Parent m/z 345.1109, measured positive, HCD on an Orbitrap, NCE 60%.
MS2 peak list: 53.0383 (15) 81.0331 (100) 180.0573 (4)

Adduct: [M+H]+
Formula: C17H17ClN4O2
Smiles: CCCc1c(C(=O)NCc2ccco2)nnn1-c1ccc(Cl)cc1
